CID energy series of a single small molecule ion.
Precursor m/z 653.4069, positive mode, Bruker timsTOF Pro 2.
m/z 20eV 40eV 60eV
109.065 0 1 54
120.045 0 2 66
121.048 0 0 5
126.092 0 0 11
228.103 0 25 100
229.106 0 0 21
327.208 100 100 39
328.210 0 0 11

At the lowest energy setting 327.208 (C20H27N2O2+) is the base peak; at the highest, 228.103 (C14H14NO2+) is.
Ion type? [2M+H]+. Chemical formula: C20H26N2O2. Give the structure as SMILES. CCc1ccc(CNc2ccc(C(=O)N3CCCCC3C)cc2)o1.
